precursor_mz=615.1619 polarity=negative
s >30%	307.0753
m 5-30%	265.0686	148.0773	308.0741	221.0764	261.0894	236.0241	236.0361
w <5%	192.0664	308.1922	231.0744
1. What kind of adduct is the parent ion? [2M-H]-
2. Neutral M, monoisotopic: 308.0831
3. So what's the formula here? C14H16N2O4S
4. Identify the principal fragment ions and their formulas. 261.0894 C13H13N2O4-, 221.0764 C11H13N2OS-, 148.0773 C9H10NO-
5. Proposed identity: 4-{[(3-acetyl-1,3-thiazolidin-4-yl)formamido]methyl}benzoic acid
6. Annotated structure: CC(=O)N1CSCC1C(=O)NCc1ccc(C(=O)O)cc1
7. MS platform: Bruker timsTOF Pro 2
8. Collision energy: stepped 20/40/60 eV
9. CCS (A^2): 239.9
